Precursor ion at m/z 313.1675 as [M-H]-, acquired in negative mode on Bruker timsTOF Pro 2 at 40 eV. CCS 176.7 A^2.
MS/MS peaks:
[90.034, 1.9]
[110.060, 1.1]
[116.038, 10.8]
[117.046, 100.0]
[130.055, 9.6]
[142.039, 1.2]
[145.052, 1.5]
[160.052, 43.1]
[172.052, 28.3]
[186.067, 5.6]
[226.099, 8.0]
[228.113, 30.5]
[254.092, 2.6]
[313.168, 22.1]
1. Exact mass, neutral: 314.1743
2. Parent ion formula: C17H21N4O2-
3. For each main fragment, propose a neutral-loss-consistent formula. 228.113 C13H14N3O-, 226.099 C13H12N3O-, 186.067 C10H8N3O-, 172.052 C9H6N3O-, 160.052 C8H6N3O-, 117.046 C7H5N2-, 116.038 C7H4N2-
4. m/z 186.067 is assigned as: C10H8N3O-
5. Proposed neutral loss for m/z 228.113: C4H7NO
6. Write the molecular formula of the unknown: C17H22N4O2
7. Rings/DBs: 9
8. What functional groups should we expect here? amide, benzene ring, piperidine, pyrazole
9. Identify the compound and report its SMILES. C1CC(C(=O)NCCC)CCN1C(=O)c1cccc2[nH]ncc12
